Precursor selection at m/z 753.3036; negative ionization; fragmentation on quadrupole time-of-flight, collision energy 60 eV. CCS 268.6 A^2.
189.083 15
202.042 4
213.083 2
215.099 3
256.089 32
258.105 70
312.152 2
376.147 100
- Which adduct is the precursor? [2M-H]-
- Molecular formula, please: C19H21F2N3O3
- Annotation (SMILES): CC(C)(C)n1cc(C(=O)N2CCC(C(=O)O)C2)c(-c2ccc(F)cc2F)n1
